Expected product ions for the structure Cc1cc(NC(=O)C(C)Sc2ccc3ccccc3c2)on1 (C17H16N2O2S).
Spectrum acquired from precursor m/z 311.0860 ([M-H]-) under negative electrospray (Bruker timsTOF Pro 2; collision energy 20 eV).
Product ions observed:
159.027:100 <C10H7S->
311.087:75 <C17H15N2O2S->
223.088:42
114.002:12
151.051:6 <C7H7N2O2->
97.041:5 <C4H5N2O->
230.065:5 <C13H12NOS->
Collision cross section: 177.9
